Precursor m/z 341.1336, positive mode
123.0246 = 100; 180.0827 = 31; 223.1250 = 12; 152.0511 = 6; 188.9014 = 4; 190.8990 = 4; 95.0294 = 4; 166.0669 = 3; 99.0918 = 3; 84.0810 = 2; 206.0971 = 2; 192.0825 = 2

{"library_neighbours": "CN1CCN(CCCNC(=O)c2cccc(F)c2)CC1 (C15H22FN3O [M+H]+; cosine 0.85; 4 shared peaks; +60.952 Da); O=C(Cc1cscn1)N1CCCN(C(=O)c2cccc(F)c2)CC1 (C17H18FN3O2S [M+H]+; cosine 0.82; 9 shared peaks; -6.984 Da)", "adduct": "[M+H]+", "formula": "C16H21FN2O3S", "name": "1-cyclopropylmethanesulfonyl-4-(2-fluorobenzoyl)-1,4-diazepane", "smiles": "Fc1ccccc1C(=O)N1CCCN(S(=O)(=O)CC2CC2)CC1", "instrument": "Bruker timsTOF Pro 2", "collision_energy": "40 eV", "ccs": "169.6"}
